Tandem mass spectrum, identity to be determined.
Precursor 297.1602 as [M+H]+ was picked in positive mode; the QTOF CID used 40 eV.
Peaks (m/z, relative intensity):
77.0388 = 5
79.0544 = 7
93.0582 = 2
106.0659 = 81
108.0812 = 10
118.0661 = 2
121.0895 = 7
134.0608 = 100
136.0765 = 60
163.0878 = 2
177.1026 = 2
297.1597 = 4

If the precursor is [M+H]+, then M = 297.1602 - 1.0073 = 296.1529 Da.
25 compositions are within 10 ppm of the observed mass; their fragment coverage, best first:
C18H20N2O2 +1.5 ppm, 100%
C15H21FN2O3 -2.4 ppm, 100%
C13H21ClN6 +4.4 ppm, 100%
Fragment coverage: C18H20N2O2 equals C13H21ClN6. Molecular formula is C18H20N2O2 (+1.5 ppm, RDBE 10).
Can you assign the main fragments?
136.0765 C8H10NO+, loss of C10H11NO
134.0608 C8H8NO+, loss of C10H13NO
121.0895 C8H11N+, loss of C10H10NO2
108.0812 C7H10N+, loss of C11H11NO2
106.0659 C7H8N+, loss of C11H13NO2
79.0544 C6H7+, loss of C12H14N2O2
77.0388 C6H5+, loss of C12H16N2O2; phenyl
Substructure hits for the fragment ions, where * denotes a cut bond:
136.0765 *C(=O)c1ccc(C)nc1C
134.0608 *C(=O)c1ccc(C)nc1C
108.0812 *c1ccc(C)nc1C
106.0659 *c1ccc(C)nc1C
The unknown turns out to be 4-(2,6-dimethylpyridine-3-carbonyl)-3-phenylmorpholine; its formula is C18H20N2O2 and its SMILES is Cc1ccc(C(=O)N2CCOCC2c2ccccc2)c(C)n1.
